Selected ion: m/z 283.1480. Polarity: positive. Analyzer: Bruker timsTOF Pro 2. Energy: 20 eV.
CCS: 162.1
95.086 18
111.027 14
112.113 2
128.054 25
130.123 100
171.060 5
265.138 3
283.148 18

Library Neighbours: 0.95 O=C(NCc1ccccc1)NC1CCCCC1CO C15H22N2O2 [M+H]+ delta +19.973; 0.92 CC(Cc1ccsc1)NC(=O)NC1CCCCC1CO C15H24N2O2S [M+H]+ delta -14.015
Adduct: [M+H]+
Formula: C14H22N2O2S
Precursor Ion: C14H23N2O2S+
Fragments: 130.123 C7H16NO+, 128.054 C6H10NS+, 95.086 C7H11+
Smiles: O=C(NCCc1cccs1)NC1CCCCC1CO
Name: 1-[2-(hydroxymethyl)cyclohexyl]-3-[2-(thiophen-2-yl)ethyl]urea
